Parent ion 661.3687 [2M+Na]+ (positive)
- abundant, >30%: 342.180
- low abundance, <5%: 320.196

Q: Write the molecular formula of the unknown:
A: C17H25N3O3
Q: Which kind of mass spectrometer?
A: Bruker timsTOF Pro 2
Q: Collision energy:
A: 20/40/60 eV combined
Q: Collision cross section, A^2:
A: 240.2
